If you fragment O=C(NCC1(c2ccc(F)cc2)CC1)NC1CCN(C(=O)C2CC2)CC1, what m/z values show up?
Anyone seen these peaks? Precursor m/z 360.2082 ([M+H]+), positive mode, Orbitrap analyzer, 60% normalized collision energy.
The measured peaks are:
# 30-100%
69.0332; 84.0805; 109.0446; 121.0446; 149.0761
# 5-30%
55.0540; 56.0493; 67.0540; 70.0649; 101.1071; 110.0599; 127.0864; 129.0698; 152.1069; 181.0068
